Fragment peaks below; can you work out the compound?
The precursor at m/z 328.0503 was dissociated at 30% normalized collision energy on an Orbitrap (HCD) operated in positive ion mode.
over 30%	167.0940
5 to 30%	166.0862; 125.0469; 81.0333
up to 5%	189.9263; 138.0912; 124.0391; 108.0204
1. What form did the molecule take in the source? [M+H]+
2. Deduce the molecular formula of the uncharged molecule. C15H15Cl2NO3
3. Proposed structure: N(C(=O)c1ccc(COc2cc(Cl)ccc2Cl)o1)C(C)C
